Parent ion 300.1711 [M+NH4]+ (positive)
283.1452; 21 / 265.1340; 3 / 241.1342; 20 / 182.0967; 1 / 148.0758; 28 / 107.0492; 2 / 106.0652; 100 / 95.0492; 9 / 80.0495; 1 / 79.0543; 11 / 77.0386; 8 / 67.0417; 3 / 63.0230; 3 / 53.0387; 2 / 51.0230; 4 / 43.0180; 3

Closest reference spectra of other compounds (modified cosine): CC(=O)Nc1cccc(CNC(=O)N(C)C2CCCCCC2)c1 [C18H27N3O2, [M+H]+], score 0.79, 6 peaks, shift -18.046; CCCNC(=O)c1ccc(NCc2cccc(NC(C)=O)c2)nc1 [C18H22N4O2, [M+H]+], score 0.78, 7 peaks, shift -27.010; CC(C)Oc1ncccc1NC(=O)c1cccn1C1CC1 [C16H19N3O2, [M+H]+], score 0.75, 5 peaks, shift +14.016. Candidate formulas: C17H18N2O2 (+1.6 ppm), C12H21F3N2S (-1.7 ppm), C14H19FN2O3 (-2.5 ppm), C15H23O3P (-4.3 ppm), C12H19ClN6 (+4.6 ppm); 14 CHNOPSFCl formulas within 5 ppm. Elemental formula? C17H18N2O2. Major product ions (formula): 283.1452 C17H19N2O2+, 241.1342 C15H17N2O+, 148.0758 C9H10NO+, 106.0652 C7H8N+, 79.0543 C6H7+. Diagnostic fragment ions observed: 77.0386 = phenyl. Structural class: Benzene and substituted derivatives / Diphenylmethanes. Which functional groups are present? amide; benzene ring. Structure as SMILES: CC(=O)Nc1ccc(Cc2ccc(NC(C)=O)cc2)cc1. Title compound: 4',4''-Methylenebis(acetanilide). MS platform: Orbitrap ID-X, MSn scans merged into one pseudo-MS2. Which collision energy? merged NCE 15/20/40/60.
